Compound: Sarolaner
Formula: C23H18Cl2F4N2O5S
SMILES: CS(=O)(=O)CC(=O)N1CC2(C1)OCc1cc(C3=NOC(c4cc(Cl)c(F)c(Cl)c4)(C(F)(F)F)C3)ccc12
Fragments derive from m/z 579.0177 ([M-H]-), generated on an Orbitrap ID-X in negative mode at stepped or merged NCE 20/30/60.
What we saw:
Tall, > 30 %:
148.0069, 579.0164
Medium, 5–30 %:
93.0010, 270.0065, 415.0047, 509.0137
